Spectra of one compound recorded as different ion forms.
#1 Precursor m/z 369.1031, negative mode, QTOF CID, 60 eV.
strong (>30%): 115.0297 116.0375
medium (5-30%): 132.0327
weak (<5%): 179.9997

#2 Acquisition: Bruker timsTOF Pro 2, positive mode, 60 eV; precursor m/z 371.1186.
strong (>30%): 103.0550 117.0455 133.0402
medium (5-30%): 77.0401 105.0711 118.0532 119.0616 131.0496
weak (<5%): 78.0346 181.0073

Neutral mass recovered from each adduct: 370.1104 from 369.1031 as [M-H]-; 370.1113 from 371.1186 as [M+H]+.
Formula: C18H18N4O3S
Fragments: from the [M+H]+ precursor, 131.0496 C9H7O+; 118.0532 C7H6N2+; 117.0455 C7H5N2+; 105.0711 C8H9+; 103.0550 C8H7+
Smiles: O=C1CC(c2ccccc2)N(S(=O)(=O)c2c[nH]c3ncccc23)CCN1
